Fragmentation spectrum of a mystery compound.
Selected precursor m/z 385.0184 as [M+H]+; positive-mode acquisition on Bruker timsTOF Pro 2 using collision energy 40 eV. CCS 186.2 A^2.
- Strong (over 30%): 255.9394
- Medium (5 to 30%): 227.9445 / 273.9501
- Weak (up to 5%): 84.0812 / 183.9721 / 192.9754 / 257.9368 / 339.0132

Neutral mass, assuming [M+H]+: 385.0184 - 1.0073 = 384.0111 Da.
Of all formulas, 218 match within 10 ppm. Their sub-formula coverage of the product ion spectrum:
C12H9FN6O4S2 +0.1 ppm, 100%
C13H13N4O4PS2 -1.2 ppm, 100%
C11H9Cl2F3N6O2 -1.3 ppm, 100%
C16H14Cl2N2O3S +2.4 ppm, 98%
C16H14Cl2N2O3S and C12H9FN6O4S2 tie on the fragments. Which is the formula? C16H14Cl2N2O3S (+2.4 ppm, RDBE 10).
Here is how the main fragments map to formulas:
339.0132 C15H13Cl2N2OS+, loss of formic acid (or H2O + CO) (CH2O2)
255.9394 C10H4Cl2NOS+, loss of C6H11NO2
227.9445 C9H4Cl2NS+, loss of C7H11NO3
84.0812 C5H10N+, loss of C11H5Cl2NO3S; tetrahydropyridinium (piperidine type)
It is (2R)-1-[2-(3,4-dichlorophenyl)-1,3-thiazole-4-carbonyl]piperidine-2-carboxylic acid, C16H14Cl2N2O3S; SMILES string O=C(O)C1CCCCN1C(=O)c1csc(-c2ccc(Cl)c(Cl)c2)n1.
